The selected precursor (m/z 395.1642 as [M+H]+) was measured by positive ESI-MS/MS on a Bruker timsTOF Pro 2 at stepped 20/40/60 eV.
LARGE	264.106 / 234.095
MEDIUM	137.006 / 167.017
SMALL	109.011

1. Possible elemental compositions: C19H26N2O5S (+1.7 ppm), C14H21F3N6O4 (-1.8 ppm), C17H23ClF4N4 (+5.5 ppm); 127 CHNOPSFCl formulas within 10 ppm
2. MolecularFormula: C19H26N2O5S
3. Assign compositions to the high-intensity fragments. 264.106 C14H18NO2S+; 234.095 C13H16NOS+; 137.006 C7H5OS+
4. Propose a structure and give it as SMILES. C1CCCC(COC(=O)N2CCOCC2)N1C(=O)c1cc2c(s1)CCOC2
